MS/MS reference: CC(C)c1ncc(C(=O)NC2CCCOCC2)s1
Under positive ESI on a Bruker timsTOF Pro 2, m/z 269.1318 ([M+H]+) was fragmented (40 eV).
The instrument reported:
ABUNDANT (>30%): 113.030 [C5H7NS+], 128.054 [C6H10NS+]
LESS ABUNDANT (5-30%): 86.007 [C3H4NS+], 112.022 [C5H6NS+], 126.038 [C6H8NS+], 156.036 [C6H8N2OS+], 171.059 [C7H11N2OS+], 269.133 [C13H21N2O2S+]
LOW ABUNDANCE (<5%): 154.033 [C7H8NOS+], 155.029 [C6H7N2OS+]
